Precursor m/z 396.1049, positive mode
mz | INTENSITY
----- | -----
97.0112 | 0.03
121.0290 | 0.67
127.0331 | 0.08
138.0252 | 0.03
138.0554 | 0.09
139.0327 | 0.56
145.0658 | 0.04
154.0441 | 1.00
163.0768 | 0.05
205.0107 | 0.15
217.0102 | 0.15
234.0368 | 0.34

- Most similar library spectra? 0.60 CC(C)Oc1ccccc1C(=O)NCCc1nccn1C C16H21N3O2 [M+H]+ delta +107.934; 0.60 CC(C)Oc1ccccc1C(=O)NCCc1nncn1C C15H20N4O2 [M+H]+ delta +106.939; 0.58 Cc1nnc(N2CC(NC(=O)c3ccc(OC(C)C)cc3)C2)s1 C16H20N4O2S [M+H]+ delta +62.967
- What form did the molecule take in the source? [M+H]+
- Calculate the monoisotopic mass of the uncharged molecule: 395.0973
- Formula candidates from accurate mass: C9H14F5N7O5 (-0.1 ppm), C17H21N3O4S2 (+0.7 ppm), C15H24ClFN3O2PS (-5.9 ppm), C10H22ClN3O11 (+8.4 ppm); 168 CHNOPSFCl formulas within 10 ppm
- Assigned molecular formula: C17H21N3O4S2
- Assign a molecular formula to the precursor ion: C17H22N3O4S2+
- RDB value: 9
- Structure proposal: CC(C)Oc1ccccc1C(=O)N1CCc2nc(NS(C)(=O)=O)sc2C1
- Instrument: Bruker timsTOF Pro 2
- CE: 40 eV
- CCS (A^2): 192.9
